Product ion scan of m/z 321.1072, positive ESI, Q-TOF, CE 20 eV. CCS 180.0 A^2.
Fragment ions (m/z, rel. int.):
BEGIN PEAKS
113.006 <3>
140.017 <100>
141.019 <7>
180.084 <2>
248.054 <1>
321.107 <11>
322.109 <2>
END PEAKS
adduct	[M+H]+
candidate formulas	C16H17FN2O2S (+1.4 ppm), C8H22ClN4O5P (-5.3 ppm), C11H15F3N6S (-9.9 ppm); 69 CHNOPSFCl formulas within 10 ppm
formula	C16H17FN2O2S
fragments	140.017 C6H6NOS+, 113.006 C5H5OS+
smiles	NC(=O)c1csc(CN2CCOC(c3cccc(F)c3)C2)c1
